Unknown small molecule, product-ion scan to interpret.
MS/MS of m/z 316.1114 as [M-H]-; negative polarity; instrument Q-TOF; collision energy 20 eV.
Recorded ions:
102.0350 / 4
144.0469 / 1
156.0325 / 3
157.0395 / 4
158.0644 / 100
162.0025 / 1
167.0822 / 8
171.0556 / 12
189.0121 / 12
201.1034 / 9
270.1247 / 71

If [M-H]- is correct, the neutral compound is 316.1114 + 1.0073 = 317.1187 Da.
51 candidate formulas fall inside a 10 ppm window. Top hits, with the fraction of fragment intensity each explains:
C9H16FN9OS +1.3 ppm, 100%
C16H19N3O2S -3.5 ppm, 99%
C8H21ClFN7OS -4.4 ppm, 97%
Rather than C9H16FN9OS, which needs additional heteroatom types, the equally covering C16H19N3O2S is selected (-3.5 ppm, RDBE 9).
Peak-by-peak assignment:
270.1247 C15H16N3O2-, loss of CH2S
201.1034 C12H13N2O-, loss of C4H5NOS
189.0121 C9H5N2OS-, loss of C7H13NO
171.0556 C10H7N2O-, loss of C6H11NOS
158.0644 C7H12NOS-, loss of C9H6N2O
Annotation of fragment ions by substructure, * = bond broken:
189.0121 *SCN(*)C(=O)c1cccc(C#N)c1
158.0644 *SCC(*)C(=O)NCC(C)C
Conclusion: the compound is CC(C)CNC(=O)C1CSCN1C(=O)c1cccc(C#N)c1, formula C16H19N3O2S.
